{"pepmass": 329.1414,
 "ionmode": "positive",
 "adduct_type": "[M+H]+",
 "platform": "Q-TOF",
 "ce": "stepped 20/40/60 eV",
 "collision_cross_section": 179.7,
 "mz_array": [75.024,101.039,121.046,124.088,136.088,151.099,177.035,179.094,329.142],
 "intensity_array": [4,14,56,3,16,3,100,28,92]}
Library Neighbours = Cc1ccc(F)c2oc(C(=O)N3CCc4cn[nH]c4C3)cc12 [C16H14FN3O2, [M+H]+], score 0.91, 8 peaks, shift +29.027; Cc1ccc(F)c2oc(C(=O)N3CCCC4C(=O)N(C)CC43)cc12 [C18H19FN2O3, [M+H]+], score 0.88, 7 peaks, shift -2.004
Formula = C17H17FN4O2
Precursor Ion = C17H18FN4O2+
Fragments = 177.035 C10H6FO2+; 121.046 C8H6F+
Groups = amide; benzene ring; pyrrolidine; furan; aryl fluoride
Smiles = Cc1nc(C2CCN(C(=O)c3cc4c(C)ccc(F)c4o3)C2)n[nH]1
